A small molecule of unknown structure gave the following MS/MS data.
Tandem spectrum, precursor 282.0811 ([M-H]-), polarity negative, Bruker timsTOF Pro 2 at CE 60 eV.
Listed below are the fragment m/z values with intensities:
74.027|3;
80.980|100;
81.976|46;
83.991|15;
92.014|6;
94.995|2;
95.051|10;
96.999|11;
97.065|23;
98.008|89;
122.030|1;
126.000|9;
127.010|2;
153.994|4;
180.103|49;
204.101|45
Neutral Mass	283.0878
Precursor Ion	C13H16NO4S-
Fragments	126.000 C5H4NOS-; 98.008 C4H4NS-; 97.065 C6H9O-; 96.999 C4H3NS-; 95.051 C6H7O-; 80.980 C4HS-; 74.027 C2H4NO2-
Formula	C13H17NO4S
Rdbe	6
Groups	carboxylic acid; amide; thiophene
Smiles	O=C(COC1CCCCC1)Nc1cc(C(=O)O)cs1
